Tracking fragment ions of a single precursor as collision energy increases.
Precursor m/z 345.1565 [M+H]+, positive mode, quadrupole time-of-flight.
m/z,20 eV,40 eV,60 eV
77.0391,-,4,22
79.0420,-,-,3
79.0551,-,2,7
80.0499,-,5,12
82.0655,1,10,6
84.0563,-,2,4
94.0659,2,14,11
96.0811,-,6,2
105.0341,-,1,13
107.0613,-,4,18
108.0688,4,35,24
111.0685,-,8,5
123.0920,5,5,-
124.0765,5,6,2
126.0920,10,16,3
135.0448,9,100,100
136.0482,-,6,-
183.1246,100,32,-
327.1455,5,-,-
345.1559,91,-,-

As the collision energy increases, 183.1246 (C8H15N4O+) gives way to 135.0448 (C8H7O2+) as the dominant ion.
{"fragments": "183.1246 C8H15N4O+; 135.0448 C8H7O2+; 126.0920 C7H12NO+; 108.0688 C6H8N2+; 107.0613 C6H7N2+; 105.0341 C7H5O+; 94.0659 C6H8N+; 80.0499 C5H6N+", "formula": "C17H20N4O4", "smiles": "COC1CN(C(=O)Cc2ccc3c(c2)OCO3)CC1c1cn(C)nn1"}
